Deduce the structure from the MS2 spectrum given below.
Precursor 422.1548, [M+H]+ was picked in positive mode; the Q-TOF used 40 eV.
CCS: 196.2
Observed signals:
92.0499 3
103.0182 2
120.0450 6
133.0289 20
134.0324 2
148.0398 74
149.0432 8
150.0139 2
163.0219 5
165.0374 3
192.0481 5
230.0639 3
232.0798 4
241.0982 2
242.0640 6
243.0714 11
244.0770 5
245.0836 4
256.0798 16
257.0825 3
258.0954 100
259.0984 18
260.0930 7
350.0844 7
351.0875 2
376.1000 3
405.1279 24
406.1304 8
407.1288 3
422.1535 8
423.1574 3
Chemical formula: C23H23N3O3S
What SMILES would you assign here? COc1ccccc1-c1csc(C2CCCN(C(=O)c3cccc(C(N)=O)c3)C2)n1
Identify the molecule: 3-{3-[4-(2-methoxyphenyl)-1,3-thiazol-2-yl]piperidine-1-carbonyl}benzamide
